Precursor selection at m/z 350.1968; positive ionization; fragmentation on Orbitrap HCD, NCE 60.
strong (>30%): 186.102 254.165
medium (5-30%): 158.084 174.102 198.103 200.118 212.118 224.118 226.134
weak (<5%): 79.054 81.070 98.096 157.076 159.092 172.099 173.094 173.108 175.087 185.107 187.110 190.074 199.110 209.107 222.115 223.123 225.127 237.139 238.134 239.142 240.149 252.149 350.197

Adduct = [M+H]+
Formula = C20H23N5O
Precursor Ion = C20H24N5O+
Fragments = 254.165 C16H20N3+; 226.134 C14H16N3+; 212.118 C13H14N3+; 200.118 C12H14N3+; 186.102 C11H12N3+
Smiles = c12ccc(N3CCC(COc4cnccn4)CC3)nc1nc(C)cc2C
